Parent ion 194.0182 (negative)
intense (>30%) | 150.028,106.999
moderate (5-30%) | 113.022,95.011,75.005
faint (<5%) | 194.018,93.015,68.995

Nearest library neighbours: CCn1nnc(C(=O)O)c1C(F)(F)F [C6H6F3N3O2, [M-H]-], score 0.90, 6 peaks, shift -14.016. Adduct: [M-H]-. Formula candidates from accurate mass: C5H4F3N3O2 (-0.4 ppm), C10H7ClFN (+1.9 ppm), C6H8F2NO2P (-3.1 ppm), C7H8ClF2NO (-4.0 ppm). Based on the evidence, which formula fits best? C5H4F3N3O2. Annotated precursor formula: C5H3F3N3O2-. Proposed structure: Cn1nnc(C(=O)O)c1C(F)(F)F. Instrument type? Orbitrap ID-X. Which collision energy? 15% (normalized).
